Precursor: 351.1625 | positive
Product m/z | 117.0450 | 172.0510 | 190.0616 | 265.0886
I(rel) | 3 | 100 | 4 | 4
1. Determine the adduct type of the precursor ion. [M+H]+
2. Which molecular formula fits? C20H19FN4O
3. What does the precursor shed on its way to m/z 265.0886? C5H10O
4. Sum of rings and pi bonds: 13
5. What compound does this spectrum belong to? N-cyclopentyl-N-(3-fluorophenyl)-1-phenyl-1H-1,2,4-triazole-3-carboxamide
6. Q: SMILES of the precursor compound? O=C(c1ncn(-c2ccccc2)n1)N(c1cccc(F)c1)C1CCCC1
7. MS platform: Bruker timsTOF Pro 2
8. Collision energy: 40 eV
9. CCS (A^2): 181.1
